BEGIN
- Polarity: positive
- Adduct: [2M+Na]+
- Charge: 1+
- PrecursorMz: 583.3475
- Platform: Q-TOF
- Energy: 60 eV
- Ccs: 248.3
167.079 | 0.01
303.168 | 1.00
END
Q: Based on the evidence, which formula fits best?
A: C15H24N2O3
Q: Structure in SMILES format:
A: COC1CC(C(N)=O)N(C(=O)C=C2CCC(C)CC2)C1
